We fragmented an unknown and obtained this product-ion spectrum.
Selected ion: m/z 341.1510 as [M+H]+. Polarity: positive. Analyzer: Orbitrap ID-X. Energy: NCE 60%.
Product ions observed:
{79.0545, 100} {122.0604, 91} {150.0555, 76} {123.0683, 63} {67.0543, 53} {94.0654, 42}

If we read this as [M+H]+, the neutral should be 341.1510 - 1.0073 = 340.1437 Da.
30 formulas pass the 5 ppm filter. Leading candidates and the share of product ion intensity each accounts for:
C16H21FN2O5 +0.8 ppm, 100%
C12H20N8O2S +2.1 ppm, 100%
C19H20N2O4 +4.2 ppm, 100%
Tie-break: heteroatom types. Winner C19H20N2O4 (+4.2 ppm, RDBE 11); runner-up C16H21FN2O5 needs more element kinds.
Can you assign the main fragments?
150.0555 C8H8NO2+, loss of C11H13NO2
123.0683 C7H9NO+, loss of C12H12NO3
122.0604 C7H8NO+, loss of C12H13NO3
94.0654 C6H8N+, loss of C13H13NO4
67.0543 C5H7+, loss of C14H14N2O4
For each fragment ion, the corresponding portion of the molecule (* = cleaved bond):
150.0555 *C(=O)c1cc(CC)[nH]c(=O)c1
123.0683 *c1cc(CC)[nH]c(=O)c1
122.0604 *c1cc(CC)[nH]c(=O)c1
67.0543 *C1(*)CCCC1
Compound: CCc1cc(C(=O)Nc2ccc3c(c2)OC2(CCCC2)O3)cc(=O)[nH]1; Formula: C19H20N2O4
